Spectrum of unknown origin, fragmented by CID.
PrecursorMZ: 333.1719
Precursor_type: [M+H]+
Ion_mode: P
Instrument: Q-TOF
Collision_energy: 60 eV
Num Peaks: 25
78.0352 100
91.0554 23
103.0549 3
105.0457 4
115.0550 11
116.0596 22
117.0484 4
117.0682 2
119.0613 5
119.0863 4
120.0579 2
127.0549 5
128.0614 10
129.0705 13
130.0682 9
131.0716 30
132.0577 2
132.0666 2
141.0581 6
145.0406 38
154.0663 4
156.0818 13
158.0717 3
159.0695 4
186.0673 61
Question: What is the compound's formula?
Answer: C20H20N4O
Question: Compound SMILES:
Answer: Cc1cccc2c1CCN(C(=O)c1cnn(-c3ccccn3)c1C)C2
